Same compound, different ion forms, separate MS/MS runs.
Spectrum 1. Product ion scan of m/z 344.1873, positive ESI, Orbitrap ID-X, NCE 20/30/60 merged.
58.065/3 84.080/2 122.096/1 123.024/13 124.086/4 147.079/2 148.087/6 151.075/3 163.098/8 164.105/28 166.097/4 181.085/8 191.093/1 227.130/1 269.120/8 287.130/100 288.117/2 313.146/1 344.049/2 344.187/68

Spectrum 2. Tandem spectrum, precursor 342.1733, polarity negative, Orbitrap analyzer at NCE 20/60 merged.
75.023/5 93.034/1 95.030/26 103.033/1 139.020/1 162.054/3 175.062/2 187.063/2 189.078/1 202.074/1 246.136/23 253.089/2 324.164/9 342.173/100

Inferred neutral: 343.1800 from 344.1873 as [M+H]+, 343.1806 from 342.1733 as [M-H]-
Formula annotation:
C18H22FN5O
Which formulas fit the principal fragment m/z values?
from the [M-H]- precursor, 324.164 C18H19FN5-, 246.136 C12H16N5O-, 95.030 C6H4F-, 75.023 C6H3-
Tentative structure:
CN1CCN(c2nc(C)c(NC(=O)c3cccc(F)c3)c(C)n2)CC1
Name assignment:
N-[4,6-dimethyl-2-(4-methylpiperazin-1-yl)pyrimidin-5-yl]-3-fluorobenzamide
